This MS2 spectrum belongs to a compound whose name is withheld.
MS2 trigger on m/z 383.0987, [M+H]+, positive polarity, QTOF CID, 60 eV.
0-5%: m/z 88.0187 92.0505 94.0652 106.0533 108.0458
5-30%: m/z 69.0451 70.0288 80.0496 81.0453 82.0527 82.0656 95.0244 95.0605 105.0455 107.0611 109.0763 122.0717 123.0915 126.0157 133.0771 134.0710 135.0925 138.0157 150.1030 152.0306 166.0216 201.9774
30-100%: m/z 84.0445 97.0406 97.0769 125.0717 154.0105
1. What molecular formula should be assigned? C16H16F2N4O3S
2. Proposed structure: CCn1cc(C2OCCC2NS(=O)(=O)c2c(F)cc(C#N)cc2F)cn1
